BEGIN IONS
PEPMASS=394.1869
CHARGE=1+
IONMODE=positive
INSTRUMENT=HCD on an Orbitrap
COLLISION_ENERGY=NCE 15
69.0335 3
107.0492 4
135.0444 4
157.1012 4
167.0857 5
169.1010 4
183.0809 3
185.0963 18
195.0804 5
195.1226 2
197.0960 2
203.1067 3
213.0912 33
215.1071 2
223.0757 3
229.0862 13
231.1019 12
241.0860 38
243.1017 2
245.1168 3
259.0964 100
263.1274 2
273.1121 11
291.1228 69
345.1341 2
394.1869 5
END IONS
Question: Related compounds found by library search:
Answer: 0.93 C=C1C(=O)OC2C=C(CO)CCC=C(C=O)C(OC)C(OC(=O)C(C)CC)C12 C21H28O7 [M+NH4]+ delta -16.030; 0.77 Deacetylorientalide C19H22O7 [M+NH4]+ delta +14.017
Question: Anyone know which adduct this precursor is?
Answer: [M+NH4]+
Question: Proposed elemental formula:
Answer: C20H24O7
Question: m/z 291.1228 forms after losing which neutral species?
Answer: C4H9NO2
Question: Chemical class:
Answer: Lipids and lipid-like molecules > Prenol lipids > Terpene lactones
Question: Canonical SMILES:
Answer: C=C(C)C(=O)OC1C(C=O)=CCCC(CO)=CC2OC(=O)C(=C)C2C1OC
